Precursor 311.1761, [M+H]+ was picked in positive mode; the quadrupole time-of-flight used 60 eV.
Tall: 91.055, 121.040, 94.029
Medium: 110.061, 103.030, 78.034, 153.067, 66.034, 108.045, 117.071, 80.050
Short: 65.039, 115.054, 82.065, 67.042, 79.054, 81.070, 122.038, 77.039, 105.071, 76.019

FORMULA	C19H22N2O2
GROUPS	amide; benzene ring; pyridine
SMILES	C1(C(NC(=O)c2cccc(=O)n2C)c2ccccc2)CCCC1
